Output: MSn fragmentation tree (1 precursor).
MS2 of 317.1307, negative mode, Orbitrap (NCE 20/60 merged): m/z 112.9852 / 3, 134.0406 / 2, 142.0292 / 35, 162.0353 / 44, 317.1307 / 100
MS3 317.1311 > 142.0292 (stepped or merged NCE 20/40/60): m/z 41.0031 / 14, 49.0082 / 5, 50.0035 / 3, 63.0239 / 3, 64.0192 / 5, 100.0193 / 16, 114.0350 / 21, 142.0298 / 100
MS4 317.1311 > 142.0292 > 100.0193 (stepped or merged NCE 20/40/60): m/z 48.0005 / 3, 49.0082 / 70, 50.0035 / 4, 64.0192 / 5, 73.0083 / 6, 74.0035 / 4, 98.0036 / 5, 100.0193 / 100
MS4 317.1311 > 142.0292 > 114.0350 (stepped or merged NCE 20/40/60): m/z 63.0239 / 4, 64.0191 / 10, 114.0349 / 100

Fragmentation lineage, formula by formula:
C17H18FN2O3- -(C8H14FNO2)-> C9H4NO- -(C2H2O)-> C7H2N-
C17H18FN2O3- -(C8H14FNO2)-> C9H4NO- -(CO)-> C8H4N-
- Precursor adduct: [M-H]-
- Neutral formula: C17H19FN2O3
- Identify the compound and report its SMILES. CCC1(C)COCCN1C(=O)c1cc(=O)[nH]c2ccc(F)cc12
